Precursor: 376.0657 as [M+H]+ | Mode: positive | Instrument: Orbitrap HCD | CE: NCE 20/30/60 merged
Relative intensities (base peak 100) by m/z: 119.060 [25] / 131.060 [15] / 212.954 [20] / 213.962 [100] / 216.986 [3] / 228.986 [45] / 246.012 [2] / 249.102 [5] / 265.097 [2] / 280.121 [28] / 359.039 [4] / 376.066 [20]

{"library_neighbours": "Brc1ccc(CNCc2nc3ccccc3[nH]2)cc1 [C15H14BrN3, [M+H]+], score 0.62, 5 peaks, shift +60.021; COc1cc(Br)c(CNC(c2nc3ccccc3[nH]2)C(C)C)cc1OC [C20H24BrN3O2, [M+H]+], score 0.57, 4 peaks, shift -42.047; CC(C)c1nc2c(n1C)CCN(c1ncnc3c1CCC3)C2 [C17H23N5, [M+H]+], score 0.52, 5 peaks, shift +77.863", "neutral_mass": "375.0582", "formula": "C17H18BrN3O2", "neutral_losses": "H3N (ammonia) to 359.039", "smiles": "c1c(Br)cc(CNCc2nc3ccccc3[nH]2)c(OC)c1OC"}
